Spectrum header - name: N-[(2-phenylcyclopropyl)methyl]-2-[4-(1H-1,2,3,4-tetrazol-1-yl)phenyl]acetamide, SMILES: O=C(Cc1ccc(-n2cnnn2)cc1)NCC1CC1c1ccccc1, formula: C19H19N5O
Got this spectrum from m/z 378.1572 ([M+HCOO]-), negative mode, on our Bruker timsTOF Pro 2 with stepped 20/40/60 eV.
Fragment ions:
strong (>30%): 157.0413 159.0682 [C8H7N4-] 304.1451 332.1519 [C19H18N5O-]
medium (5-30%): 104.0510 [C7H6N-] 129.0467 130.0557 131.0617 277.1346
weak (<5%): 144.0568 [C8H6N3-] 173.0591 333.1494
CCS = 186.9
